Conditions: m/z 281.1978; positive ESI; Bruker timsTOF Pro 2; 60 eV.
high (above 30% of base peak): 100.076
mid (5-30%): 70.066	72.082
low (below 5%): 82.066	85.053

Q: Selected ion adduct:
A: [M+H]+
Q: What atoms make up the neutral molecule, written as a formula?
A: C14H24N4O2
Q: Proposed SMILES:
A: Cn1c(CN2CCOCC2CCOC)nnc1C1CC1
